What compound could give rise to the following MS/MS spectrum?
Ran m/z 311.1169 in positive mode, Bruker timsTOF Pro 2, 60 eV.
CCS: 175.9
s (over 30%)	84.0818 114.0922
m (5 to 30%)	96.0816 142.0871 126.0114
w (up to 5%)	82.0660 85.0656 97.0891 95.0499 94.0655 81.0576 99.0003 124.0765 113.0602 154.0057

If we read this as [M+H]+, the neutral should be 311.1169 - 1.0073 = 310.1096 Da.
Filtering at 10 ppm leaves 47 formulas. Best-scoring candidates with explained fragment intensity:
C13H18N4O3S -1.1 ppm, 100%
C10H16F2N4O5 +2.4 ppm, 100%
C15H19ClN2O3 +3.9 ppm, 100%
Coverage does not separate C15H19ClN2O3 from C13H18N4O3S; the formula is C15H19ClN2O3 (+3.9 ppm, RDBE 7).
Annotated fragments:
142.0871 C7H12NO2+, loss of C8H8ClNO
126.0114 C6H5ClN+, loss of C9H15NO3
114.0922 C6H12NO+, loss of C9H8ClNO2
96.0816 C6H10N+, loss of C9H10ClNO3
85.0656 C5H9O+, loss of C10H11ClN2O2
84.0818 C5H10N+, loss of C10H10ClNO3
82.0660 C5H8N+, loss of C10H12ClNO3
Here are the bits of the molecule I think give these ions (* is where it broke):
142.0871 *CN1CCCC1(C)C(=O)O
126.0114 *Nc1ccc(Cl)cc1
114.0922 *C(=O)C1(C)CCCN1*
96.0816 *CN1CCCC1(*)C
Everything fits CC1(C(=O)O)CCCN1CCC(=O)Nc1ccc(Cl)cc1, a C15H19ClN2O3 molecule.
